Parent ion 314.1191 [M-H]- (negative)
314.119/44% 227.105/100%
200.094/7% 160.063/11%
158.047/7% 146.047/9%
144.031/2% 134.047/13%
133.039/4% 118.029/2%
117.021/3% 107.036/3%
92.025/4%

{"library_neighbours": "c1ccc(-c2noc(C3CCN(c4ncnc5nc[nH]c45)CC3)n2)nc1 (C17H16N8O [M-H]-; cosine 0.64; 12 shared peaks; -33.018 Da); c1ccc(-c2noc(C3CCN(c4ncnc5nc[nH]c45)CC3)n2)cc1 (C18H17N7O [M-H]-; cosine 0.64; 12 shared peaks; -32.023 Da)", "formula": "C14H17N7S", "smiles": "CCc1nnc(C2CCN(c3ncnc4nc[nH]c34)CC2)s1", "instrument": "Orbitrap ID-X, MSn scans merged into one pseudo-MS2", "collision_energy": "merged NCE 20/40/60"}
